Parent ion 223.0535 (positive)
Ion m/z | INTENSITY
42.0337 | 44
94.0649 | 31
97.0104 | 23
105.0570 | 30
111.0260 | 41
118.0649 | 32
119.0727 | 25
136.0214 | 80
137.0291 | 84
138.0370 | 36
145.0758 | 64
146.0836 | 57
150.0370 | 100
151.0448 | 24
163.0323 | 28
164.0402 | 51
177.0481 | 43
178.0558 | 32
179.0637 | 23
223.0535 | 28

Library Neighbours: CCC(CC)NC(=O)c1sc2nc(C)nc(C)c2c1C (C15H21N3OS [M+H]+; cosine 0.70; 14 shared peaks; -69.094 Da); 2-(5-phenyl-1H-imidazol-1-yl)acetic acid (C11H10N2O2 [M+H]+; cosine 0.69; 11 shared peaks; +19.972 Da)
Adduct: [M+H]+
Candidate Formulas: C10H10N2O2S (-0.3 ppm), C8H12FO4P (+2.3 ppm), C10H7F5 (-2.6 ppm), C5H11ClN6S (+3.5 ppm), C7H8F2N2O4 (+4.6 ppm); 8 CHNOPSFCl formulas within 5 ppm
Formula: C10H10N2O2S
Fragments: 178.0558 C9H10N2S+; 177.0481 C9H9N2S+; 164.0402 C8H8N2S+
Neutral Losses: CH2O2 (formic acid (or H2O + CO)) to 177.0481
Smiles: Cc1cc(C(=O)O)sc1-c1cnn(C)c1
Instrument: Orbitrap ID-X
Collision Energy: NCE 45
